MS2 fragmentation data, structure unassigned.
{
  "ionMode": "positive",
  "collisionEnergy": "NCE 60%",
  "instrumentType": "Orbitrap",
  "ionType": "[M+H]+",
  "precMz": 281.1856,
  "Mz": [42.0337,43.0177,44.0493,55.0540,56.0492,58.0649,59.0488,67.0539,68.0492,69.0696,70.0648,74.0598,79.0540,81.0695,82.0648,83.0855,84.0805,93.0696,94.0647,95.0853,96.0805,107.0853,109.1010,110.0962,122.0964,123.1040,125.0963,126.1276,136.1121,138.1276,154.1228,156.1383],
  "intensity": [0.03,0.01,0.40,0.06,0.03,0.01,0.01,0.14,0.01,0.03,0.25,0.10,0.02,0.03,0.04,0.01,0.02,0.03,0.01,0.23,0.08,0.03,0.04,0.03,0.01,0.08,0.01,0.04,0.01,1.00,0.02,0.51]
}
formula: C15H24N2O3
smiles: c12onc(CN3CCC(C(C)(C)O)CC3)c1COCC2
